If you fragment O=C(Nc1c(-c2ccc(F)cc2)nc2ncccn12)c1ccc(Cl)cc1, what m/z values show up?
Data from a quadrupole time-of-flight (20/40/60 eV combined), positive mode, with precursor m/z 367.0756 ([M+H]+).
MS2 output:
strong (>30%): 367.0770 138.9958
medium (5-30%): 228.0814 111.0002
weak (<5%): 202.0785 80.0373
